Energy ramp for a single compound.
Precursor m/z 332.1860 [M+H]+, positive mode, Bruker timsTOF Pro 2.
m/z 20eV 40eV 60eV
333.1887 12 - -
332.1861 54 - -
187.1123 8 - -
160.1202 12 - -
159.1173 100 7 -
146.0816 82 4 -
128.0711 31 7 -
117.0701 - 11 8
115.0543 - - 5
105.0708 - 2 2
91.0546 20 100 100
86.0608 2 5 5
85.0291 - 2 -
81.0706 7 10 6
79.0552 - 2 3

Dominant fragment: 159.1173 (C12H15+) at low energy, 91.0546 (C7H7+) at high energy.
fragments: 159.1173 C12H15+, 146.0816 C6H12NO3+, 128.0711 C6H10NO2+, 117.0701 C9H9+, 91.0546 C7H7+, 81.0706 C6H9+
formula: C19H25NO4
smiles: O=C(O)CC1CN(C(=O)C2CCC(c3ccccc3)CC2)CCO1
name: 2-[4-(4-phenylcyclohexanecarbonyl)morpholin-2-yl]acetic acid
